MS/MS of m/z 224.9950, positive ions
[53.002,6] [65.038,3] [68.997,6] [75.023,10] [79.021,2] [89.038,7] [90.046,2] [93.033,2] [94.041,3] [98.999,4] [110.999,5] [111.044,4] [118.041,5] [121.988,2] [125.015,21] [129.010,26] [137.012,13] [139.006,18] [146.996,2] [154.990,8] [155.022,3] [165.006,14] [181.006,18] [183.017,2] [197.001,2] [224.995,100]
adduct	[M+H]+
formula	C10H5ClO4
diagnostic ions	125.015 = chlorobenzyl
smiles	c1cc2c(=O)cc(C(=O)O)oc2cc1Cl
instrument	Orbitrap ID-X
collision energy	merged NCE 20/45/60
